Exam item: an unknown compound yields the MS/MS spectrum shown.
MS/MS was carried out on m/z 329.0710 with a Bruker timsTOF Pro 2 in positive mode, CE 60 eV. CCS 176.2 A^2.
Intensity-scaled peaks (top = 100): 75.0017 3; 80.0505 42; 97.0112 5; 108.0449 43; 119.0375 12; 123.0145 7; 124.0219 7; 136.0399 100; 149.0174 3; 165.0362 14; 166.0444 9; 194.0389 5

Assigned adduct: [M+H]+. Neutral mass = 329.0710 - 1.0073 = 328.0637 Da.
Within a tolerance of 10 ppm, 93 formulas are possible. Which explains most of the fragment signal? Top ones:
C10H15F2N2O6P +0.4 ppm, 100%
C12H13FN4O4S -1.3 ppm, 100%
C15H12N4O3S +2.2 ppm, 100%
C13H17N2O4PS -2.9 ppm, 100%
C14H17ClN2O3S -3.4 ppm, 100%
C10H15F2N2O6P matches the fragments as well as C15H12N4O3S; still, the formula is C15H12N4O3S (+2.2 ppm, RDBE 12).
Breaking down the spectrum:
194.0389 C8H8N3OS+, loss of C7H5NO2
166.0444 C7H8N3S+, loss of C8H5NO3
149.0174 C7H5N2S+, loss of C8H8N2O3
136.0399 C7H6NO2+, loss of C8H7N3OS
108.0449 C6H6NO+, loss of C9H7N3O2S
80.0505 C5H6N+, loss of C10H7N3O3S
Explained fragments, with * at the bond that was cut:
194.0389 *Nc1nnc(C=Cc2ccco2)s1
136.0399 *C(=O)c1ccc(C)[nH]c1=O
108.0449 *c1ccc(C)[nH]c1=O
Annotation: Cc1ccc(C(=O)Nc2nnc(C=Cc3ccco3)s2)c(=O)[nH]1, C15H12N4O3S
